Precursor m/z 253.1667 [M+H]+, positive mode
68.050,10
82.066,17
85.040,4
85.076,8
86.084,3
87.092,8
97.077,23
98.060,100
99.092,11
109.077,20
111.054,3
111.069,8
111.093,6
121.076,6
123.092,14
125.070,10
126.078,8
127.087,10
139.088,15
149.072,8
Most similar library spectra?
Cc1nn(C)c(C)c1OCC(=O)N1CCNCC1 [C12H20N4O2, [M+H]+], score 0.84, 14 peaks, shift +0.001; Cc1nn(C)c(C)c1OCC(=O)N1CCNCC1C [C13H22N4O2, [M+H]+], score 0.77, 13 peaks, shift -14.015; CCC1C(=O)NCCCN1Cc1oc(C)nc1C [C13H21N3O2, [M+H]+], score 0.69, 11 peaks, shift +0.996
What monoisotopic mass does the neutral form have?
252.1586
Candidate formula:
C12H20N4O2
Can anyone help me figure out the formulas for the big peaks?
139.088 C7H11N2O+; 127.087 C6H11N2O+; 123.092 C7H11N2+; 109.077 C6H9N2+; 99.092 C5H11N2+; 98.060 C5H8NO+; 97.077 C5H9N2+; 82.066 C5H8N+
Chemical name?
1-(3-aminopyrrolidin-1-yl)-2-[(1,3,5-trimethyl-1H-pyrazol-4-yl)oxy]ethan-1-one
Enter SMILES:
Cc1nn(C)c(C)c1OCC(=O)N1CCC(N)C1
Which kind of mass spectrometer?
Bruker timsTOF Pro 2
Collision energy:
40 eV
Collision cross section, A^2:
160.0
